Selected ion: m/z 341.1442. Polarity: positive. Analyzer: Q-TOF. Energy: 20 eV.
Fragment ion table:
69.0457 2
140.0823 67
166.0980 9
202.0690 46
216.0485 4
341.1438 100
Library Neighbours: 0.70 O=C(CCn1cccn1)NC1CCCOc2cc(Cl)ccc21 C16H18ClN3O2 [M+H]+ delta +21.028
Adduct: [M+H]+
Candidate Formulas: C18H20N4OS (+3.4 ppm), C16H22FN2O3P (+5.0 ppm), C15H24N4OS2 (-6.6 ppm), C17H19F3N2O2 (-8.6 ppm), C13H25ClN2O6 (-9.4 ppm); 61 CHNOPSFCl formulas within 10 ppm
Formula: C18H20N4OS
Fragments: 202.0690 C12H12NS+, 166.0980 C8H12N3O+, 140.0823 C6H10N3O+
Smiles: Cc1nc(-c2ccccc2)sc1C(C)N(C)C(=O)Cn1ccnc1
